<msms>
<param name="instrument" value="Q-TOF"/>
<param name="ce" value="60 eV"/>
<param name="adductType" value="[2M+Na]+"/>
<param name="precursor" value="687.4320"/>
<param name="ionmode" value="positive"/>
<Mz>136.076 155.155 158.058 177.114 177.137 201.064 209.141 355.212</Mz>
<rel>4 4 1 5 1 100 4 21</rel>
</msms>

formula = C18H28N4O2
smiles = Cc1ccc(CNC(=O)N2CCN(C3CC3)CC(C)C2)c(=O)n1C
